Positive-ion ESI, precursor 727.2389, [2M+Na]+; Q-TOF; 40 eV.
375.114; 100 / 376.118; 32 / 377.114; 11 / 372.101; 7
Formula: C20H20N2O2S
Rdbe: 12
